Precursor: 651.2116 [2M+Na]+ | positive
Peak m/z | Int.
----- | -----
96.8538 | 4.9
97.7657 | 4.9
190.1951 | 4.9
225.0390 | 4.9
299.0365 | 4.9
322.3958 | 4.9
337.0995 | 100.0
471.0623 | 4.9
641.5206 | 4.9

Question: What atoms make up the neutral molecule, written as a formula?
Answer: C14H19FN2O3S
Question: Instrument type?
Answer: Bruker timsTOF Pro 2
Question: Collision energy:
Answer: 40 eV
Question: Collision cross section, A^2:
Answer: 253.2
